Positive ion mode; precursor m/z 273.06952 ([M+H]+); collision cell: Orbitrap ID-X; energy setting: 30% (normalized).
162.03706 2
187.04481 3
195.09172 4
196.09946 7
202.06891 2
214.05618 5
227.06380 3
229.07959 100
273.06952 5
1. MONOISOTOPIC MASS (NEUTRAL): 272.0619
2. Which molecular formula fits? C14H12N2O2S
3. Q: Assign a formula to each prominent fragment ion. 229.07959 C13H13N2S+; 214.05618 C12H10N2S+
4. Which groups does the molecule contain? carboxylic acid, pyridine, thiophene
5. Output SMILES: n1c(C)cc(C)c2c(-n3cccc3)c(C(=O)O)sc12
